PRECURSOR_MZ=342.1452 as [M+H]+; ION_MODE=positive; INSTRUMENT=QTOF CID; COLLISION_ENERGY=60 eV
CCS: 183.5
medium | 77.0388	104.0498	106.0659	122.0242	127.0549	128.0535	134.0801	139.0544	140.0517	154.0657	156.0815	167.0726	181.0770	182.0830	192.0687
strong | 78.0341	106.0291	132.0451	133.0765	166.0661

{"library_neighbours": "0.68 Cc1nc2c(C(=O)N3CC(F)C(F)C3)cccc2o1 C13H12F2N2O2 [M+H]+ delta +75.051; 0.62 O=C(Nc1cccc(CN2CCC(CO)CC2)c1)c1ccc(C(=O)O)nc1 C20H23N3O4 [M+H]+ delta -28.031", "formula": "C18H19N3O4", "diagnostic_ions": "77.0388 = phenyl", "smiles": "CCN(Cc1ccccc1NC(=O)c1ccc(C(=O)O)nc1)C(C)=O"}
